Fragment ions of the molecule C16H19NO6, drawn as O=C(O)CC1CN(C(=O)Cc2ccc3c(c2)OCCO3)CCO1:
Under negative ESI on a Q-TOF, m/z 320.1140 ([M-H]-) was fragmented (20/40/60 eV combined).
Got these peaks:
  '93.0337','12.5' (C6H5O-)
  '100.0778','11.8' (C5H10NO-)
  '121.0286','9.6' (C7H5O2-)
  '144.0670','100.0' (C6H10NO3-)
  '147.0091','33.2' (C8H3O3-)
  '189.0604','9.2'
  '320.1141','18.8' (C16H18NO6-)
